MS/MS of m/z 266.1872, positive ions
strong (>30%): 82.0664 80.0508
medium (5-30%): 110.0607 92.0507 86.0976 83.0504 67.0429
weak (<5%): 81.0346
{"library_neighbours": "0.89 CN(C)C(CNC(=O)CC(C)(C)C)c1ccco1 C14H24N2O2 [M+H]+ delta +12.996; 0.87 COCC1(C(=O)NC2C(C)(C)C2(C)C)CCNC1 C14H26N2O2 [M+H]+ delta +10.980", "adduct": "[M+H]+", "candidate_formulas": "C11H24FN3O3 (-0.9 ppm), C14H23N3O2 (+3.4 ppm), C7H20FN9O (+9.2 ppm); 8 CHNOPSFCl formulas within 10 ppm", "formula": "C14H23N3O2", "precursor_ion": "C14H24N3O2+", "fragments": "110.0607 C6H8NO+, 83.0504 C5H7O+, 82.0664 C5H8N+, 80.0508 C5H6N+, 67.0429 C4H5N+", "groups": "tertiary amine, urea, piperidine, furan", "smiles": "CCNC(=O)NCC(c1ccco1)N1CCCCC1", "name": "3-ethyl-1-[2-(furan-2-yl)-2-(piperidin-1-yl)ethyl]urea", "instrument": "Bruker timsTOF Pro 2", "collision_energy": "60 eV", "ccs": "161.1"}
